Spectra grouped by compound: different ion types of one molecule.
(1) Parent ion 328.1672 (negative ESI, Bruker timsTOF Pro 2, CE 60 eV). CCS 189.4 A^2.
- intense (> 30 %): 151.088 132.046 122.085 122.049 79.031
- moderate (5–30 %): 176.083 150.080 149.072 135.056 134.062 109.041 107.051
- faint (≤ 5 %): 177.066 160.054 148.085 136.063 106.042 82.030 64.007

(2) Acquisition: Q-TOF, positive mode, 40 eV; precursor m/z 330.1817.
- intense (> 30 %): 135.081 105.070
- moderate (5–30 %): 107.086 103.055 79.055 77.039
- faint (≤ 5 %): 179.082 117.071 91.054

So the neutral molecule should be 329.1745 from 328.1672 as [M-H]-, 329.1744 from 330.1817 as [M+H]+.
What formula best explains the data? C18H23N3O3. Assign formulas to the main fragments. from the [M+H]+ precursor, 135.081 C9H11O+, 107.086 C8H11+, 105.070 C8H9+, 103.055 C8H7+, 79.055 C6H7+. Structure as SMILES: COc1cc(C)ccc1CNC(=O)c1c(C)nc(C(C)C)[nH]c1=O.
